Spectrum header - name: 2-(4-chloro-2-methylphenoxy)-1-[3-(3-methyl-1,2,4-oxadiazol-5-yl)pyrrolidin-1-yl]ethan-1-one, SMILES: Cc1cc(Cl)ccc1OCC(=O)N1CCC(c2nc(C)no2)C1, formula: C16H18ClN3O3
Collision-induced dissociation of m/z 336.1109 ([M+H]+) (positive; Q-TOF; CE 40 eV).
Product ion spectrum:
68.051:144[C4H6N+] 80.051:85[C5H6N+] 81.059:89[C5H7N+] 82.066:93[C5H8N+] 91.055:138[C7H7+] 95.038:158 98.061:87[C5H8NO+] 109.053:151 110.061:223[C6H8NO+] 111.056:223[C5H7N2O+] 111.069:71[C6H9NO+] 124.064:51 125.016:835[C7H6Cl+] 125.072:244[C6H9N2O+] 127.032:178[C7H8Cl+] 152.082:189[C7H10N3O+] 154.098:217[C7H12N3O+] 155.027:999[C8H8ClO+] 165.066:64[C8H9N2O2+] 166.098:272
CCS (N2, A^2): 182.2
